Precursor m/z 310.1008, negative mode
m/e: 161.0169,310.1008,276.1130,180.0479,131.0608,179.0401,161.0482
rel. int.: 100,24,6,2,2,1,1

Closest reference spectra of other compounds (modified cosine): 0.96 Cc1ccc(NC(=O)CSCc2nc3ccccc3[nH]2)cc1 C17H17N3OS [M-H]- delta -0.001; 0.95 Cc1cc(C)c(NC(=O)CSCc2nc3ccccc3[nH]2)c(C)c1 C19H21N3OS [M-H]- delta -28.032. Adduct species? [M-H]-. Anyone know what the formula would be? C17H17N3OS. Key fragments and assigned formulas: 161.0169 C8H5N2S-. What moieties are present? amide, thioether, benzene ring, imidazole. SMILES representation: c1ccc2[nH]c(CSCC(=O)NCc3ccccc3)nc2c1. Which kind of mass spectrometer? Orbitrap ID-X. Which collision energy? NCE 20%.
